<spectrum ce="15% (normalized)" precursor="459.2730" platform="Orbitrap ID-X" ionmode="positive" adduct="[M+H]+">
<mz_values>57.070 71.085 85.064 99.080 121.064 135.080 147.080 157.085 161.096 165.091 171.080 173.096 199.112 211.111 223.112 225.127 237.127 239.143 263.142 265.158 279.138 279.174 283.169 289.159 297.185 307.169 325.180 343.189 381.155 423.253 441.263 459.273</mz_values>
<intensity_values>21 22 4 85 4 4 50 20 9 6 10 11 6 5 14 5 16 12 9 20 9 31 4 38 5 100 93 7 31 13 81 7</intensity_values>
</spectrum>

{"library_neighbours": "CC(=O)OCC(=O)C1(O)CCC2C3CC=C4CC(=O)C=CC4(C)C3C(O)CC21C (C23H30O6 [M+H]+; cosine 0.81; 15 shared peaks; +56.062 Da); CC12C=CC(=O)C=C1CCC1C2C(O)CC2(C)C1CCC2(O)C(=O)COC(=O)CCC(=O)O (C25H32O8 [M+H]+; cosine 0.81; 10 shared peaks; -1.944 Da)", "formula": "C27H38O6", "class": "Steroids and steroid derivatives / Pregnane steroids", "smiles": "O=C(CC(C)(C)C)OCC(=O)C1(O)CCC2C3CCC4=CC(=O)C=CC4(C)C3C(O)CC21C", "name": "prednisolone tebutate"}
